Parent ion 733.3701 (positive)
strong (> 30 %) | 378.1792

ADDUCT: [2M+Na]+
NEUTRAL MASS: 355.1896
FORMULA: C20H25N3O3
FRAGMENTS: 378.1792 C20H25N3NaO3+
INSTRUMENT: Bruker timsTOF Pro 2
COLLISION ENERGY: 40 eV
CCS: 281.9
